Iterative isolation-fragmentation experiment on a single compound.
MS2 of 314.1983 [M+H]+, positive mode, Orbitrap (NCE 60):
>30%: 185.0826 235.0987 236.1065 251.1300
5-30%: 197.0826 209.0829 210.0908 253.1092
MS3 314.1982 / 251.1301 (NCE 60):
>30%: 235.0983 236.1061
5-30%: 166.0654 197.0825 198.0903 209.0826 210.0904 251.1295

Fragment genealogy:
C17H24N5O+, minus C2H9NO gives C15H15N4+
Question: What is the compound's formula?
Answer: C17H23N5O
Question: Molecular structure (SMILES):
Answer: CCNCc1nc2c(N)nc3ccccc3c2n1CC(C)(C)O
Question: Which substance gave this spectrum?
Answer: Gardiquimod
